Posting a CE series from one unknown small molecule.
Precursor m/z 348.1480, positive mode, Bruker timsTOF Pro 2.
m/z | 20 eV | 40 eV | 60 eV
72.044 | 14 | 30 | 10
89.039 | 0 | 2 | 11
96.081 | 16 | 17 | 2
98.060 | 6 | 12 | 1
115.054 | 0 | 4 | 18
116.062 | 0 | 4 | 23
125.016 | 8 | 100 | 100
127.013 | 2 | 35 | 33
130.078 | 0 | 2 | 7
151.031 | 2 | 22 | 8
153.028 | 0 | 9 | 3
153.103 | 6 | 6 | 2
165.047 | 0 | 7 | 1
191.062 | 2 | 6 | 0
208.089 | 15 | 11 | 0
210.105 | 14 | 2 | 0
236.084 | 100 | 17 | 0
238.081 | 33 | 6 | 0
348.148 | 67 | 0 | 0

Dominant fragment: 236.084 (C13H15ClNO+) at low energy, 125.016 (C7H6Cl+) at high energy.
Q: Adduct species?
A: [M+H]+
Q: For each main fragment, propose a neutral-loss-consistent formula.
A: 236.084 C13H15ClNO+, 210.105 C12H17ClN+, 208.089 C12H15ClN+, 151.031 C9H8Cl+, 125.016 C7H6Cl+, 116.062 C9H8+, 115.054 C9H7+, 98.060 C5H8NO+
Q: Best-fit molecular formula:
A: C18H22ClN3O2
Q: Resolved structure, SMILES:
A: Cc1noc(C)c1NC(=O)N1CCCCCC1c1ccc(Cl)cc1
